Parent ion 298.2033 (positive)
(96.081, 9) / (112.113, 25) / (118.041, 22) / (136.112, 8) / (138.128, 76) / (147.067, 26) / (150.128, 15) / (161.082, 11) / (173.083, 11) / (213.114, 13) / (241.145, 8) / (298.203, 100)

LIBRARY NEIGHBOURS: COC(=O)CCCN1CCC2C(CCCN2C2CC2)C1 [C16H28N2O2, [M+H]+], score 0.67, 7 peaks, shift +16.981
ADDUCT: [M+H]+
CANDIDATE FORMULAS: C17H23N5 (+2.3 ppm), C12H29FN3O2P (-7.1 ppm), C13H29ClFN3O (-7.7 ppm); 12 CHNOPSFCl formulas within 10 ppm
FORMULA: C17H23N5
SMILES: N#Cc1ccc(N2CCC3C(CCCN3C3CC3)C2)nc1N
INSTRUMENT: Bruker timsTOF Pro 2
COLLISION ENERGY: stepped 20/40/60 eV
CCS: 168.1
